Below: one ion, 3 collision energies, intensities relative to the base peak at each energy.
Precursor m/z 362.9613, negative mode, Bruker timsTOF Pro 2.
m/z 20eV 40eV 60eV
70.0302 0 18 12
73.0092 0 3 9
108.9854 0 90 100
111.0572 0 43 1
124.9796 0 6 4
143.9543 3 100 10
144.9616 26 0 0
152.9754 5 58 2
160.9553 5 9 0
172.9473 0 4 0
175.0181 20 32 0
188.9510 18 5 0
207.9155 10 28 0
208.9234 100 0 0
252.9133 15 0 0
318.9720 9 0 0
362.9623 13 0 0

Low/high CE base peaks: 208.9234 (C6H3Cl2O2S-) / 108.9854 (C6H2Cl-).
Precursor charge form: [M-H]-. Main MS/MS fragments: 252.9133 C7H3Cl2O4S-; 208.9234 C6H3Cl2O2S-; 207.9155 C6H2Cl2O2S-; 188.9510 C7H3Cl2O2-; 175.0181 C5H7N2O3S-; 152.9754 C7H2ClO2-; 144.9616 C6H3Cl2-; 111.0572 C5H7N2O-. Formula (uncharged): C12H10Cl2N2O5S. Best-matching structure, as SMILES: Cc1noc(C)c1NS(=O)(=O)c1cc(C(=O)O)cc(Cl)c1Cl.
